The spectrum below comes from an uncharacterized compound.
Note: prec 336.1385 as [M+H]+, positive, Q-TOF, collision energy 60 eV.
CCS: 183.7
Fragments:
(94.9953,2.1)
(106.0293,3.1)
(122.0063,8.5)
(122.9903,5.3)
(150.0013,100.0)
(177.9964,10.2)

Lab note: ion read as [M+H]+, so M = 336.1385 - 1.0073 = 335.1312 Da.
There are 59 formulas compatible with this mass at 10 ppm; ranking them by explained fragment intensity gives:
C16H21N3O3S +2.6 ppm, 100%
C13H20ClF2N5O -3.6 ppm, 100%
C13H19F2N3O5 +5.8 ppm, 100%
C14H18FN7S -4.8 ppm, 92%
Tied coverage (C16H21N3O3S / C13H19F2N3O5). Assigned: C16H21N3O3S | +2.6 ppm | RDBE 8
Reading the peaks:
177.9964 C8H4NO2S+, loss of C8H18N2O
150.0013 C7H4NOS+, loss of C9H18N2O2
122.0063 C6H4NS+, loss of C10H18N2O3
106.0293 C6H4NO+, loss of C10H18N2O2S
Bond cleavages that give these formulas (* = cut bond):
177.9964 *C(=O)c1cnc(-c2ccco2)s1
150.0013 *c1cnc(-c2ccco2)s1
Solution: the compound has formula C16H21N3O3S and SMILES CC(C)(O)CN1CCN(C(=O)c2cnc(-c3ccco3)s2)CC1.
